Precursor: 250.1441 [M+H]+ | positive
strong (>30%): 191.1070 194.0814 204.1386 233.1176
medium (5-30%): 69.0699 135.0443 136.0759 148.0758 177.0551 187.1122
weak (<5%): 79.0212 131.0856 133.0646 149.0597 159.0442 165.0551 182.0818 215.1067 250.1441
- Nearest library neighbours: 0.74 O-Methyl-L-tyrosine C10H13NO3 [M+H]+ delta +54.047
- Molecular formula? C14H19NO3
- Any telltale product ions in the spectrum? 136.0759 = tyrosine immonium, 69.0699 = prenyl cation
- Structure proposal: C(c1ccc(O)c(CC=C(C)C)c1)C(N)C(=O)O
- Can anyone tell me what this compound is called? 3-dimethylallyl-l-tyrosine
- Instrument: Orbitrap ID-X
- Which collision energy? 20% (normalized)
